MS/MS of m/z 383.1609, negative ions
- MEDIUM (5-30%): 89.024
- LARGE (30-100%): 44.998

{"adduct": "[M+HCOO]-", "formula": "C20H22N2O3", "groups": "amide, alcohol, benzene ring, indole", "smiles": "CC(Oc1ccccc1)C(=O)NCC(O)c1ccc2c(ccn2C)c1", "instrument": "Orbitrap ID-X", "collision_energy": "20% (normalized)"}
